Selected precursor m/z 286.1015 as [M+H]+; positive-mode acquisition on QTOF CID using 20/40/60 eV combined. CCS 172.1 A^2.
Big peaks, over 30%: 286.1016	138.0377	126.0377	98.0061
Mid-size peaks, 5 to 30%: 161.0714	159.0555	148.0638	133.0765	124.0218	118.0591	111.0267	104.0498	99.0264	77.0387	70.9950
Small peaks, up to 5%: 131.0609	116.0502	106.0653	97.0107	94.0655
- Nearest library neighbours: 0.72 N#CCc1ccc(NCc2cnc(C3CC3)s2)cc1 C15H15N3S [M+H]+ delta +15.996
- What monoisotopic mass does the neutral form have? 285.0936
- Formula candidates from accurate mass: C15H15N3OS (+2.2 ppm), C10H10F3N7 (-2.6 ppm), C10H21FNO3PS (-7.6 ppm); 30 CHNOPSFCl formulas within 10 ppm
- What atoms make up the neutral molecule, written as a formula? C15H15N3OS
- Formula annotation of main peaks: 161.0714 C9H9N2O+, 138.0377 C7H8NS+, 126.0377 C6H8NS+, 98.0061 C4H4NS+, 77.0387 C6H5+
- List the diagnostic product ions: 77.0387 = phenyl
- Structure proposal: O=C1NCc2c(NCc3scnc3C3CC3)cccc21
